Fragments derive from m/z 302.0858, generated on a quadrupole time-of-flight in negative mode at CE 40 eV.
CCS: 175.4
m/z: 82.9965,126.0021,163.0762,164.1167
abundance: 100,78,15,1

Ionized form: [M-H]-
State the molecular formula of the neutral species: C16H17NO3S
Precursor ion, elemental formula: C16H16NO3S-
Library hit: 2-[(2-methylphenyl)methyl]-3-[(thiophen-2-yl)formamido]propanoic acid
Compound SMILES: Cc1ccccc1CC(CNC(=O)c1cccs1)C(=O)O
